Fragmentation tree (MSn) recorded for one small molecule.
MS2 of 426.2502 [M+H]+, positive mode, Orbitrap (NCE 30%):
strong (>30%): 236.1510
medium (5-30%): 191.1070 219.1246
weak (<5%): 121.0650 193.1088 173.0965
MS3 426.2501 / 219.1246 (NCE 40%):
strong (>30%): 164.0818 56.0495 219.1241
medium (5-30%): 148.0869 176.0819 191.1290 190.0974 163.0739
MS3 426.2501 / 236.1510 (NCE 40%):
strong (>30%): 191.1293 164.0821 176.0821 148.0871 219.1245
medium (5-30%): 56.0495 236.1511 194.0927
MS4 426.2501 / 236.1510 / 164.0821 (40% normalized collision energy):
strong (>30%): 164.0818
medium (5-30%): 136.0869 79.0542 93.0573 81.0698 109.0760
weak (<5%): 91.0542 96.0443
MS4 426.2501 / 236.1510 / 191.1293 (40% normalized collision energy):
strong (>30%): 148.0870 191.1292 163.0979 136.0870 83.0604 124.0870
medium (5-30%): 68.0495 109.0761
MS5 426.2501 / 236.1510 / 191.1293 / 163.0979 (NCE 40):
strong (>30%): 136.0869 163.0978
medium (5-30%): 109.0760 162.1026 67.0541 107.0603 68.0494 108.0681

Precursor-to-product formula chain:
C23H32N5O3+, minus C12H17NO2 gives C11H15N4O+
C23H32N5O3+, minus C12H14O2 gives C11H18N5O+, minus C3H8N2 gives C8H10N3O+
C23H32N5O3+, minus C12H14O2 gives C11H18N5O+, minus CH3NO gives C10H15N4+, minus C2H4 gives C8H11N4+
Question: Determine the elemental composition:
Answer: C23H31N5O3
Question: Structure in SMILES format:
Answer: COc1ccccc1CC(C)CC(=O)N1CCN(c2nnc(C)c(C)c2C(N)=O)CC1
